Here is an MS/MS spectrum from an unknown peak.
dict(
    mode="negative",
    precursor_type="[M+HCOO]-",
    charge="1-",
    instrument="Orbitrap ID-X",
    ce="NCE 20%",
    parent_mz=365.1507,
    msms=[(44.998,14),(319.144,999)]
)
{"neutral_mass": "320.1525", "precursor_ion": "C21H21N2O4-", "fragments": "319.144 C20H19N2O2-", "formula": "C20H20N2O2", "smiles": "c1(-c2[nH]c3ccccc3c2C2CCC(=O)N2C)cccc(OC)c1"}
